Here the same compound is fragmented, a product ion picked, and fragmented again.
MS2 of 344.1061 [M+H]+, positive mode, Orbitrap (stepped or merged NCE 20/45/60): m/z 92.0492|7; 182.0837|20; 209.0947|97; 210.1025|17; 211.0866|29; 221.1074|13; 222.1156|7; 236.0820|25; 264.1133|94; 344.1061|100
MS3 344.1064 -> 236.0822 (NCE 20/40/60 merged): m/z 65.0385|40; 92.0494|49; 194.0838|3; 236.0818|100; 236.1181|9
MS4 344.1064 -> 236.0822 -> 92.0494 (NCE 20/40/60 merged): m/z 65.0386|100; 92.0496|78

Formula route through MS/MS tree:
C17H18N3O3S+ -(C3H8O2S)-> C14H10N3O+ -(C8H4N2O)-> C6H6N+
1. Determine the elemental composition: C17H17N3O3S
2. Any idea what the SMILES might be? CS(=O)(=O)CCC(=O)Nc1ccc(-n2cnc3ccccc32)cc1
